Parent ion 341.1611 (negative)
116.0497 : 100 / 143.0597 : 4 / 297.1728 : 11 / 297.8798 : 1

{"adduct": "[M-H]-", "formula": "C18H22N4O3", "smiles": "NCCC1CCCCN1C(=O)c1cc(C(=O)O)n(-c2ccccc2)n1", "name": "3-[2-(2-aminoethyl)piperidine-1-carbonyl]-1-phenyl-1H-pyrazole-5-carboxylic acid", "instrument": "Bruker timsTOF Pro 2", "collision_energy": "20 eV", "ccs": "275.3"}
